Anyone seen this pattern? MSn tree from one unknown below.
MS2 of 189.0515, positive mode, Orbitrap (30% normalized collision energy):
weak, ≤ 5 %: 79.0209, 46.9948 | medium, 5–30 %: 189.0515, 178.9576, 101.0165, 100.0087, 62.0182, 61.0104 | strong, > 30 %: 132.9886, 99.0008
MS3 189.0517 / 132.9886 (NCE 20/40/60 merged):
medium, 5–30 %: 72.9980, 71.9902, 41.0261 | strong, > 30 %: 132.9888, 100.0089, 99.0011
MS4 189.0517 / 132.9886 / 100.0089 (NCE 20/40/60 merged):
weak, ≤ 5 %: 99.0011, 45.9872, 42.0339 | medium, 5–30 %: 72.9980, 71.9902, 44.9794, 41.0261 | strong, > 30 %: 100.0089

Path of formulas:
C7H13N2S2+, minus C4H8 gives C3H5N2S2+, minus HS gives C3H4N2S+
Q: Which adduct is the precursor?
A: [M+H]+
Q: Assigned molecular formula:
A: C7H12N2S2
Q: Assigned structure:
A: CCC(C)SSc1ncc[nH]1
